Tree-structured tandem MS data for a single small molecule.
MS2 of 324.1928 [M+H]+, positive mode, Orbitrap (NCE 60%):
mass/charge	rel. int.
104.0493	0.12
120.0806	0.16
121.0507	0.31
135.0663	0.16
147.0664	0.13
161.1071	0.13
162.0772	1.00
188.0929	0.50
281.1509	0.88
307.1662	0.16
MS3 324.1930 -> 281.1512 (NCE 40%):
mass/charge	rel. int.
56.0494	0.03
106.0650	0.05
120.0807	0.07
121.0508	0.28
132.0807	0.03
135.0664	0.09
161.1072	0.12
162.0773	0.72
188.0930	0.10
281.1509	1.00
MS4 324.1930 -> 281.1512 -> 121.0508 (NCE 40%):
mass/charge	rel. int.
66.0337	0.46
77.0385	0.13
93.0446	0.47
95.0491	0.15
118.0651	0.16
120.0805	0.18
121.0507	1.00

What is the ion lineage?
C17H22N7+ -(C2H5N)-> C15H17N6+ -(C10H12N2)-> C5H5N4+
1. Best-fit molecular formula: C17H21N7
2. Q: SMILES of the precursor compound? NCCn1ncc2c(N3CCN(c4ccccc4)CC3)ncnc21
